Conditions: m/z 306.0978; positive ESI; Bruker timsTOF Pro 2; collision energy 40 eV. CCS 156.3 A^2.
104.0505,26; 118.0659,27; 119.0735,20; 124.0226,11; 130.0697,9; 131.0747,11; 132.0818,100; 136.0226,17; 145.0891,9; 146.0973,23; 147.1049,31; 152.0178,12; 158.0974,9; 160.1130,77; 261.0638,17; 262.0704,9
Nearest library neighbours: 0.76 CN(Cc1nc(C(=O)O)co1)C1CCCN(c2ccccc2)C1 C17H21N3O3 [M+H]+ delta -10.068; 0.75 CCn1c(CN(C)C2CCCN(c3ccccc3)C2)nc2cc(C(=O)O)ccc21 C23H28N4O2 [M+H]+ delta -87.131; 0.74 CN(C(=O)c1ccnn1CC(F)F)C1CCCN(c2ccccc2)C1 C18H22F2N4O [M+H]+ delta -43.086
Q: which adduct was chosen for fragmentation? [M+H]+
Composition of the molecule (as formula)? C13H17F2NO3S
Fragment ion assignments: 262.0704 C11H14F2NO2S+, 261.0638 C11H13F2NO2S+, 145.0891 C10H11N+
Rings/DBs: 5
What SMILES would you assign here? CC1(C)CN(c2ccccc2S(=O)(=O)C(F)F)CCO1
What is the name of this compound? 4-(2-difluoromethanesulfonylphenyl)-2,2-dimethylmorpholine
